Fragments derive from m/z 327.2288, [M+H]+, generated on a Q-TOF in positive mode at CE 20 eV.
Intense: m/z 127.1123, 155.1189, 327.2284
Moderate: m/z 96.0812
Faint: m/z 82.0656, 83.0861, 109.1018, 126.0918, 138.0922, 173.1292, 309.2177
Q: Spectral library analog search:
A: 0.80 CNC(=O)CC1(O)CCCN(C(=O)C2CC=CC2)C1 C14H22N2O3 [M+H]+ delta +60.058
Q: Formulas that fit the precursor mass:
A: C17H30N2O4 (+3.0 ppm), C15H32F2N2OS (+3.6 ppm), C12H31ClN6O2 (+5.6 ppm), C18H31FN2S (+7.1 ppm), C12H28F2N6O2 (-8.1 ppm); 18 CHNOPSFCl formulas within 10 ppm
Q: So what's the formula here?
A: C17H30N2O4
Q: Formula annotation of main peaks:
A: 155.1189 C8H15N2O+, 127.1123 C8H15O+, 109.1018 C8H13+, 96.0812 C6H10N+
Q: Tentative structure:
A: C1COCCC1C(C)(C)C(=O)N1CCCC(O)(CC(=O)NC)C1
